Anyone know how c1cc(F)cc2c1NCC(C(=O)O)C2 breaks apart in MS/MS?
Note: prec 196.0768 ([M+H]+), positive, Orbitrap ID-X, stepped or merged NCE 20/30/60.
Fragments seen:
150.071 999 C9H9FN+
178.066 443 C10H9FNO+
135.048 431 C8H6FN+
196.077 172 C10H11FNO2+
103.054 133 C8H7+
130.065 128 C9H8N+
148.056 55 C9H7FN+
123.060 49 C8H8F+
133.045 48 C9H6F+
116.005 25 C8HF+
86.003 22
109.045 20 C7H6F+
149.063 20 C9H8FN+
